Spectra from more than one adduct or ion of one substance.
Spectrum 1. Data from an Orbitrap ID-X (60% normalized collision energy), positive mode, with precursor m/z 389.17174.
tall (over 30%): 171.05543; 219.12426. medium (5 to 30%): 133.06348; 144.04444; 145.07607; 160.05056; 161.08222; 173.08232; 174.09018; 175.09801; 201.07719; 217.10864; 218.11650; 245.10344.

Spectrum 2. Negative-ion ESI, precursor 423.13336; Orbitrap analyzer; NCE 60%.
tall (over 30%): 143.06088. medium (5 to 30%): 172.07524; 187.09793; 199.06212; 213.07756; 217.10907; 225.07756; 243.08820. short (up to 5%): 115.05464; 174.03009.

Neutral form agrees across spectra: 388.1645 from 389.17174 as [M+H]+, 388.1640 from 423.13336 as [M+Cl]-.
FORMULA: C21H20N6O2
FRAGMENTS: from the [M+H]+ precursor, 245.10344 C12H13N4O2+, 219.12426 C11H15N4O+, 201.07719 C10H9N4O+, 175.09801 C9H11N4+, 171.05543 C10H7N2O+
SMILES: O=C(Nc1ccc2nc(N3CCOCC3)[nH]c2c1)c1cn[nH]c1-c1ccccc1
